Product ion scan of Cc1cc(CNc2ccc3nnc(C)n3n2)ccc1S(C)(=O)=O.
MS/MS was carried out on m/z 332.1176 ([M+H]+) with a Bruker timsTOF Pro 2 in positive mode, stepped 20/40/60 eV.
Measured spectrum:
92.0497 26
112.0761 47
121.0653 33
137.0164 23
155.1189 100
201.0786 33
218.1050 83
332.1182 50 C15H18N5O2S+
Collision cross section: 184.1
